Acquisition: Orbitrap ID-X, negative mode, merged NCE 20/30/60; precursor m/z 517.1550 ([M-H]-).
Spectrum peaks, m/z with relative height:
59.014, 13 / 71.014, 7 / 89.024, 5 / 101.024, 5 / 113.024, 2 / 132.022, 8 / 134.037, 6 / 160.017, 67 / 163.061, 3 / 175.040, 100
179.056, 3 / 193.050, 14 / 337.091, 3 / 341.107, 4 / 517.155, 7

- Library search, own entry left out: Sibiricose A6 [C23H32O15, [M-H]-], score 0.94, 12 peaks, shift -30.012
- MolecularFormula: C22H30O14
- Can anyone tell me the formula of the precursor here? C22H29O14-
- What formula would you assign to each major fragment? 193.050 C10H9O4-; 175.040 C10H7O3-; 160.017 C9H4O3-
- Compound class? Cinnamic acids and derivatives / Hydroxycinnamic acids and derivatives
- State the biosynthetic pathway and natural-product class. Shikimates and Phenylpropanoids; Phenylpropanoids (C6-C3); Cinnamic acids and derivatives
- Identify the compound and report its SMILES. COc1cc(C=CC(=O)OC2C(O)C(CO)OC2(CO)OC2OC(CO)C(O)C(O)C2O)ccc1O
- Substance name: Sibiricose A5
- Reported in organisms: Polygala tenuifolia, Polygala sibirica and 1 more
